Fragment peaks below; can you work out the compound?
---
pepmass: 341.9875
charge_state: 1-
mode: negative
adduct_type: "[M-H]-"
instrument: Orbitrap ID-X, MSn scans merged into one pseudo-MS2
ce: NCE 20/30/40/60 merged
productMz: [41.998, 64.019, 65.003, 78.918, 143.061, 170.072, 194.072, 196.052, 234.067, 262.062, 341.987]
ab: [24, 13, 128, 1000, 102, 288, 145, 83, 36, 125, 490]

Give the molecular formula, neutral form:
C15H10BrN3O2
Predicted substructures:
amide, benzene ring, furan, pyrimidine, aryl bromide
Resolved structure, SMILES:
O=C(Nc1cnc(-c2ccccc2)nc1)c1ccc(Br)o1
